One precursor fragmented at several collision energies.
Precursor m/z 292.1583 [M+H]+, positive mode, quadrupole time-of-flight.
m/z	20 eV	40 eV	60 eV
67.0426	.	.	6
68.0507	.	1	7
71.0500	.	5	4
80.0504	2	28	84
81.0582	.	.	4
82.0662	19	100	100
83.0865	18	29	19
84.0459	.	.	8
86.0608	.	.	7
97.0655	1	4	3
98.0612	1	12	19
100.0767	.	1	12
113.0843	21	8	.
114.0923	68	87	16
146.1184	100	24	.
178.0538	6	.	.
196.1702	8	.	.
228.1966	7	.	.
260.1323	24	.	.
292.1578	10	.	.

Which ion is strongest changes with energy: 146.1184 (C7H16NO2+) at the low end, 82.0662 (C5H8N+) at the high end.
fragments: 260.1323 C12H22NO3S+, 146.1184 C7H16NO2+, 114.0923 C6H12NO+, 113.0843 C6H11NO+, 100.0767 C5H10NO+, 98.0612 C5H8NO+, 83.0865 C6H11+, 82.0662 C5H8N+
formula: C13H25NO4S
smiles: COCC1CC(OC)CN1S(=O)(=O)CC1CCCC1
